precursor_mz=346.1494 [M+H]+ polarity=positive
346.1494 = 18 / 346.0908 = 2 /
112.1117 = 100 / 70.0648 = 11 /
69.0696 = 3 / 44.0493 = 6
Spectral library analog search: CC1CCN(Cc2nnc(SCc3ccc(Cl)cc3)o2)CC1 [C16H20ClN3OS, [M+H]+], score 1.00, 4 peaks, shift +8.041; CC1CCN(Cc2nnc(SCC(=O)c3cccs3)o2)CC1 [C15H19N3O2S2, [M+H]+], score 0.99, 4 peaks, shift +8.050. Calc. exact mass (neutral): 345.1423. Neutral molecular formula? C17H20FN5S. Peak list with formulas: 112.1117 C7H14N+; 70.0648 C4H8N+; 44.0493 C2H6N+. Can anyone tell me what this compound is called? 6-(4-fluorophenyl)-3-[(4-methyl-1-piperidinyl)methyl]-7H-[1,2,4]triazolo[3,4-b][1,3,4]thiadiazine. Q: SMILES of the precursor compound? CC1CCN(Cc2nnc3n2N=C(c2ccc(F)cc2)CS3)CC1. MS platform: Orbitrap ID-X. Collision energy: merged NCE 20/30/60.
